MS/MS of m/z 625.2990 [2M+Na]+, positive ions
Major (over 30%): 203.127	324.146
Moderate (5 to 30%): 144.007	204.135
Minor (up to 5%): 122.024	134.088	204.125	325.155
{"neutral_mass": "301.1539", "formula": "C15H19N5O2", "fragments": "144.007 C6H3NNaO2+, 122.024 C6H4NO2+", "smiles": "CCn1cnnc1C1CCN(C(=O)c2cccnc2O)CC1", "instrument": "Bruker timsTOF Pro 2", "collision_energy": "60 eV", "ccs": "242.9"}
